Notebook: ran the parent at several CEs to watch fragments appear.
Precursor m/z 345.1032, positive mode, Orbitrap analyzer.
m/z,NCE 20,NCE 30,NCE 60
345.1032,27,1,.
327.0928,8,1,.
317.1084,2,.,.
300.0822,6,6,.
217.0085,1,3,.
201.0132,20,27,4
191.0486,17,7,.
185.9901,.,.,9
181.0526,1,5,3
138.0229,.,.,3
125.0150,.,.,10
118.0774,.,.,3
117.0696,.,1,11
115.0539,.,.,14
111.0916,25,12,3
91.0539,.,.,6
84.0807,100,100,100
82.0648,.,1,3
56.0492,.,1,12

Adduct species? [M+H]+
Interpreted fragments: 201.0132 C9H10ClOS+; 191.0486 C6H11N2O3S+; 125.0150 C7H6Cl+; 117.0696 C9H9+; 115.0539 C9H7+; 111.0916 C6H11N2+; 84.0807 C5H10N+; 56.0492 C3H6N+
Which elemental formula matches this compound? C15H21ClN2O3S
Please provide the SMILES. CC(C)c1ccc(Cl)c(S(=O)(=O)NC2CCCCNC2=O)c1
Give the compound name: 2-chloro-N-(2-oxoazepan-3-yl)-5-(propan-2-yl)benzene-1-sulfonamide
